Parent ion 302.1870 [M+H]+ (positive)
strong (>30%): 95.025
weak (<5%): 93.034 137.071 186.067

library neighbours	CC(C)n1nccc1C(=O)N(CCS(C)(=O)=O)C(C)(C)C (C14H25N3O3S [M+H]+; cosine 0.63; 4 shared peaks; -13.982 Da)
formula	C17H23N3O2
smiles	CCC(C)Oc1ccc(NC(=O)c2ccn(C(C)C)n2)cc1
instrument	Bruker timsTOF Pro 2
collision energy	60 eV
ccs	182.8
